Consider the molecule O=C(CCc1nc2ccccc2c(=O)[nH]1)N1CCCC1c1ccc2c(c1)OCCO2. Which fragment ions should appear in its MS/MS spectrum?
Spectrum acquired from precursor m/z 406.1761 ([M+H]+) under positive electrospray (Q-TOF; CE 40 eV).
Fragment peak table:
    173.0715   25
    189.0918   30
    201.0668   100
    206.1186   2
CCS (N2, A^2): 200.6
